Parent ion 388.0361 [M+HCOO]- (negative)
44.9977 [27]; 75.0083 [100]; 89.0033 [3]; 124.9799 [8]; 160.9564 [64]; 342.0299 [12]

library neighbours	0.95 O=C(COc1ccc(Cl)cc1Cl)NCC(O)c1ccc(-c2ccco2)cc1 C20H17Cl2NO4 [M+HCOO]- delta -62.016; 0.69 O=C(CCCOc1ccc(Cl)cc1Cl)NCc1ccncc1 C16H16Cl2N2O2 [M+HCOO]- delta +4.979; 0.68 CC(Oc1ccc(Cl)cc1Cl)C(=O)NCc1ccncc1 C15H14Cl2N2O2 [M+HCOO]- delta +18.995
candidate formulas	C15H15Cl2NO4 (+0.2 ppm), C12H3F2N9O2 (+0.4 ppm), C10H16F2N3O2PS2 (-3.1 ppm), C8H12Cl2FN7O3 (+4.7 ppm), C10H17NO8S2 (-4.8 ppm); 58 CHNOPSFCl formulas within 5 ppm
formula	C15H15Cl2NO4
neutral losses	CH2O2 (formic acid from the adduct) to 342.0299
smiles	Cc1ccc(C(O)CNC(=O)COc2ccc(Cl)cc2Cl)o1
instrument	Orbitrap ID-X, MSn scans merged into one pseudo-MS2
collision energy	merged NCE 15/20/40/60
